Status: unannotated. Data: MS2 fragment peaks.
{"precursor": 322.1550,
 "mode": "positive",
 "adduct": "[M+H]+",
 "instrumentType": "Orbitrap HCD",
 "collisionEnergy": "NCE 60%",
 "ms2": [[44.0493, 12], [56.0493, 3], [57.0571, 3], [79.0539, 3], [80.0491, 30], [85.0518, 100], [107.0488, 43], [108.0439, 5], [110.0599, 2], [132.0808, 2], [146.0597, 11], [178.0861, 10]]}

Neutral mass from [M+H]+: 322.1550 - 1.0073 = 321.1477 Da.
Of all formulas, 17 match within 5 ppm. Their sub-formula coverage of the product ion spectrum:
C19H19N3O2 0.0 ppm, 100%
C10H21FN7O2P -0.4 ppm, 95%
C9H17F2N9O2 +1.2 ppm, 95%
C16H20FN3O3 -3.6 ppm, 100%
C12H16FN9O +4.8 ppm, 96%
Coverage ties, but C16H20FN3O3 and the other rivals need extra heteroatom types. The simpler C19H19N3O2 is right (0.0 ppm; RDBE 12).
Assign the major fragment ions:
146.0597 C9H8NO+, loss of C10H12N2O
107.0488 C7H7O+, loss of C12H13N3O
85.0518 C4H7NO+, loss of C15H13N2O
80.0491 C5H6N+, loss of C14H14N2O2
44.0493 C2H6N+, loss of C17H14N2O2
Fragment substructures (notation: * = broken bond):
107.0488 *COc1ccccc1
85.0518 *CCNC(=O)C*
Note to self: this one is O=C(COc1ccccc1)NCCn1cc(-c2ccccc2)cn1, C19H19N3O2.
